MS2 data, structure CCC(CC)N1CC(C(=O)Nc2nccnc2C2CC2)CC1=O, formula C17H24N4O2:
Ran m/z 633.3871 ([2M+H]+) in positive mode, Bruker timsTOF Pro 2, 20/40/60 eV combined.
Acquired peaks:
**Dominant (30-100%)** 317.198
**Intermediate (5-30%)** 100.113	136.088	218.094	247.118
**Minor (0-5%)** 190.101
CCS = 262.2
